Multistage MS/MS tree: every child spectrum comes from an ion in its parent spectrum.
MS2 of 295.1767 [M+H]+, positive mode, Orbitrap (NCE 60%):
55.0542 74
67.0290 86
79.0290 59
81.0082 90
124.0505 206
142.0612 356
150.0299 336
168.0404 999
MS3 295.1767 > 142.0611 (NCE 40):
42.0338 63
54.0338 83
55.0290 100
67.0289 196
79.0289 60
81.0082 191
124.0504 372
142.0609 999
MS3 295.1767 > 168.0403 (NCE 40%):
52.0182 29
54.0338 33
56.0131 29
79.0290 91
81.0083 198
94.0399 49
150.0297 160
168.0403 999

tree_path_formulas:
C14H23N4O3+ -(C9H15NO)-> C5H8N3O2+
C14H23N4O3+ -(C8H17N)-> C6H6N3O3+
formula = C14H22N4O3
smiles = CC(C)C1(CNC(=O)Nc2cc(C(=O)OC)nn2C)CC1
